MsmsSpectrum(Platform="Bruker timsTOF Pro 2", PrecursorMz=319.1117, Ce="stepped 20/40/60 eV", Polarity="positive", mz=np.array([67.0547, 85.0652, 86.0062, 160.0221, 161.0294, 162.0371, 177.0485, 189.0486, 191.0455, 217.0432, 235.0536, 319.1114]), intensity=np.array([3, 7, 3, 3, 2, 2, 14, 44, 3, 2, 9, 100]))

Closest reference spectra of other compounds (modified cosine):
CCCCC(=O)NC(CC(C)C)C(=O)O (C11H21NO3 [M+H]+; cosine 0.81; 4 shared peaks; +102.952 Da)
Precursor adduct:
[M+H]+
Formula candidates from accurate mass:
C16H18N2O3S (+1.9 ppm), C9H19FN2O9 (-9.5 ppm), C11H22ClF2N2O2P (-9.8 ppm); 64 CHNOPSFCl formulas within 10 ppm
Empirical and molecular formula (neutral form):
C16H18N2O3S
Parent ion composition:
C16H19N2O3S+
Can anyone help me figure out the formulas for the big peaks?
235.0536 C11H11N2O2S+, 189.0486 C10H9N2S+, 177.0485 C9H9N2S+
Any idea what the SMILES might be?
O=C(COCC1CCCO1)Nc1cc(-c2ccccc2)ns1
